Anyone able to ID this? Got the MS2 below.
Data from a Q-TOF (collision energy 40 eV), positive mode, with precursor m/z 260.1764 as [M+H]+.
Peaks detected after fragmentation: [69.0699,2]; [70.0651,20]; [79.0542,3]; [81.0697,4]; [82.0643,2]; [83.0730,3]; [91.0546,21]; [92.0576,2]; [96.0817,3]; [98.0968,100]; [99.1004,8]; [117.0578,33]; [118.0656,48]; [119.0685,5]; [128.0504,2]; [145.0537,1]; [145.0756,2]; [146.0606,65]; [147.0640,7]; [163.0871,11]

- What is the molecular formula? C15H21N3O
- Compound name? rac-2-cyclopropyl-N-[(2R,3R)-2-methylpiperidin-3-yl]pyridine-3-carboxamide
- Molecular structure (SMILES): CC1NCCCC1NC(=O)c1cccnc1C1CC1
